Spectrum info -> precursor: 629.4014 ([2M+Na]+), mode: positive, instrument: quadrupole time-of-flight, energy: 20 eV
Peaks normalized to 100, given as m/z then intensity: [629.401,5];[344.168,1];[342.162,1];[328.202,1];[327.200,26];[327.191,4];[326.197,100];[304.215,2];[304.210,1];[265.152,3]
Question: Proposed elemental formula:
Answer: C16H25N5O
